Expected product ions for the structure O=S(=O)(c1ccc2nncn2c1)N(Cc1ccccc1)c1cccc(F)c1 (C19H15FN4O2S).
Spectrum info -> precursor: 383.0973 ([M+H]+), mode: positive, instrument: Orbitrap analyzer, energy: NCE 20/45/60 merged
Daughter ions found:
TALL [30-100%]: [119.0476 [C6H5N3+]; 383.0968 [C19H16FN4O2S+]]
MEDIUM [5-30%]: [91.0540 [C7H7+]; 151.0375; 200.0869 [C13H11FN+]; 201.0948 [C13H12FN+]; 227.0728; 228.0806; 292.0427]
SHORT [0-5%]: [120.0554 [C6H6N3+]; 124.0554 [C7H7FN+]; 136.0504; 184.0175 [C6H6N3O2S+]; 291.0350 [C12H8FN4O2S+]]
